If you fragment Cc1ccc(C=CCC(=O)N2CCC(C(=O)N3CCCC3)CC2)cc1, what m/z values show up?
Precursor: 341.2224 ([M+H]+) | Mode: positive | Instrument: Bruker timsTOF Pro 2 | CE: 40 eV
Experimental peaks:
Large (> 30 %): m/z 72.0811 [C4H10N+],112.0761 [C6H10NO+],131.0861 [C10H11+]
Medium (5–30 %): m/z 82.0656 [C5H8N+],84.0810 [C5H10N+],91.0545 [C7H7+],105.0703 [C8H9+],159.0811 [C11H11O+],166.1234 [C10H16NO+],181.1340 [C10H17N2O+],183.1498 [C10H19N2O+],252.1383 [C17H18NO+]
CCS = 190.4
